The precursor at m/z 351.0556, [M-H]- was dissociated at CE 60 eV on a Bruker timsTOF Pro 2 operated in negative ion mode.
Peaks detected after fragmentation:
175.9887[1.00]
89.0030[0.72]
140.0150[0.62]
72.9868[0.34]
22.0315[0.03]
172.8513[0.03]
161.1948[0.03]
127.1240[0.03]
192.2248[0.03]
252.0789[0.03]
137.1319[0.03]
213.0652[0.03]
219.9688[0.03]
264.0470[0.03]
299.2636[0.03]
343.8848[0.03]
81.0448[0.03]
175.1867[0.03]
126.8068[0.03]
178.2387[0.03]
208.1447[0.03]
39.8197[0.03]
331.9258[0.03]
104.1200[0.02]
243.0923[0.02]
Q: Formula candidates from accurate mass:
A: C15H14F2N4S2 (+0.2 ppm), C16H14ClFN2O4 (+0.7 ppm), C9H20Cl2FN4O3P (-1.5 ppm); 135 CHNOPSFCl formulas within 10 ppm
Q: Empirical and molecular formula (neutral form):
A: C16H14ClFN2O4
Q: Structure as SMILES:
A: CC1(C(=O)O)CCN(C(=O)c2cc(-c3cccc(Cl)c3F)no2)C1
